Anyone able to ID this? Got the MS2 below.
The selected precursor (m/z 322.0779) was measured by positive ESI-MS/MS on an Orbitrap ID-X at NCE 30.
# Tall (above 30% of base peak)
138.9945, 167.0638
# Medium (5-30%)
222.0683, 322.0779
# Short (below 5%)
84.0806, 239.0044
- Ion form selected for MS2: [M+H]+
- Precursor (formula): C15H17ClN3OS+
- Label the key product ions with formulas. 222.0683 C12H13ClNO+; 167.0638 C8H11N2S+; 138.9945 C7H4ClO+
- Which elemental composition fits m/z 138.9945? C7H4ClO+
- Candidate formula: C15H16ClN3OS
- Best-matching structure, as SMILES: Cc1nnc(C2CCCN(C(=O)c3ccc(Cl)cc3)C2)s1
